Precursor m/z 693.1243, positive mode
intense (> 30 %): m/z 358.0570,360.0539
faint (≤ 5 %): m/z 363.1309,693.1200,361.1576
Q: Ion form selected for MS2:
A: [2M+Na]+
Q: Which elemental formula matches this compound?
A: C15H14ClN3O4
Q: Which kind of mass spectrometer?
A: Bruker timsTOF Pro 2
Q: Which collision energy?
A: 20 eV
Q: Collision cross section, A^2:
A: 248.1
